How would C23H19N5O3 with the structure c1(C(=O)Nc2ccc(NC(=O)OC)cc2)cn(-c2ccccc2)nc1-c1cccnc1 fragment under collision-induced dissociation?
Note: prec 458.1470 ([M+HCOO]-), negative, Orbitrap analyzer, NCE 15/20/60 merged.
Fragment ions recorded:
S above 30% of base peak: [116.0500 / 159.0193 / 412.1416]
M 5-30%: [143.0608 / 191.0455 / 220.0873]
W below 5%: [41.9981 / 44.9977 / 380.1150]
